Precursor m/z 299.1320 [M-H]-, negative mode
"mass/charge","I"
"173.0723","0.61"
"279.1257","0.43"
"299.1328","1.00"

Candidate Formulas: C16H17FN4O (+2.1 ppm), C16H20N4S (-5.3 ppm), C11H23F2N2O3P (-7.2 ppm), C9H14F2N10 (+7.3 ppm); 32 CHNOPSFCl formulas within 10 ppm
Formula: C16H17FN4O
Rdbe: 10
Smiles: CC1CN(c2ccccn2)CC1C(=O)Nc1ccncc1F
Instrument: Bruker timsTOF Pro 2
Collision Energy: 20 eV
Ccs: 174.0
